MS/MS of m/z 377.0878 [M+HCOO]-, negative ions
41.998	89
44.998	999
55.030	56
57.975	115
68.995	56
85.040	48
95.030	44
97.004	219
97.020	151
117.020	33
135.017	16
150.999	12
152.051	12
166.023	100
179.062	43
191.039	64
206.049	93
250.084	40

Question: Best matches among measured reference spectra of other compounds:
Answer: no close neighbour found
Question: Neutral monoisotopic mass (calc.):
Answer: 332.0896
Question: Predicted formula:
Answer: C13H12F4N4O2
Question: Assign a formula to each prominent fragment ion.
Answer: 191.039 C5H5F2N4O2-, 95.030 C6H4F-, 68.995 CF3-, 41.998 CNO-
Question: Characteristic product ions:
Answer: 41.998 = cyanate
Question: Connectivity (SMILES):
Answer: C(=O)(Cn1nc(C(F)(F)F)n(C)c1=O)NCc1ccc(F)cc1
Question: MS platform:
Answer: Orbitrap ID-X
Question: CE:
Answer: NCE 60
